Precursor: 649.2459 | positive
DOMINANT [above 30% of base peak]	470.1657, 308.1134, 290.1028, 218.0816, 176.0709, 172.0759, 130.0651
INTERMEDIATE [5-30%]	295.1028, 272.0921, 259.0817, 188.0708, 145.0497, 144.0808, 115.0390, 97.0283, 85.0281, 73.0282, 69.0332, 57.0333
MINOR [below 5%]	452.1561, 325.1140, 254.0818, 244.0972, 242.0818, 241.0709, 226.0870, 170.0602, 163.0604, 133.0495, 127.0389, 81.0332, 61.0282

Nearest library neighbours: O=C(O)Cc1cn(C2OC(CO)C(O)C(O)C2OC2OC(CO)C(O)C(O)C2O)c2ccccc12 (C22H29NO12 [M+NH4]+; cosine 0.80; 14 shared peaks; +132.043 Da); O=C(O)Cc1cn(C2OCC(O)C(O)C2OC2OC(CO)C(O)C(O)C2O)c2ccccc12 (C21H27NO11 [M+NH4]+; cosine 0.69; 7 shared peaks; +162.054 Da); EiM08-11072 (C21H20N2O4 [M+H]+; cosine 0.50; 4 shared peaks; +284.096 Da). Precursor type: [M+NH4]+. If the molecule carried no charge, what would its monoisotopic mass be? 631.2112. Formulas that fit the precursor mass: C31H44Cl2FNO3S2 (-0.5 ppm), C19H39ClFN5O15 (+0.9 ppm), C30H40Cl2FNO8 (+0.9 ppm), C27H37NO16 (+1.3 ppm), C19H42ClN5O14S (-2.7 ppm); 389 CHNOPSFCl formulas within 5 ppm. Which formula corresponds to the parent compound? C27H37NO16. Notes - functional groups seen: carboxylic acid; alcohol; glycoside; benzene ring; indole. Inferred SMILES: C(=O)(O)Cc1cn(C2OCC(OC3OC(CO)C(O)C(O)C3O)C(O)C2OC2OC(CO)C(O)C(O)C2O)c2ccccc12. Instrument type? Orbitrap ID-X. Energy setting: stepped or merged NCE 15/20/60.
